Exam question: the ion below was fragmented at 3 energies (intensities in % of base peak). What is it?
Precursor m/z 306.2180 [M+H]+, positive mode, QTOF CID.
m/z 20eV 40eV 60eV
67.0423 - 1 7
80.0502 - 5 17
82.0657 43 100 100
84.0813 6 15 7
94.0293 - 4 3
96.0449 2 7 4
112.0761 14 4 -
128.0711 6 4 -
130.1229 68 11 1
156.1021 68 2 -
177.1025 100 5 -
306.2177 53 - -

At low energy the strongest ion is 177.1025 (C10H13N2O+), but at high energy 82.0657 (C5H8N+) outgrows it.
Determine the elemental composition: C17H27N3O2. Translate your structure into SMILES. CCOCC1CCN(C(=O)c2cccn2C2CCNCC2)C1.
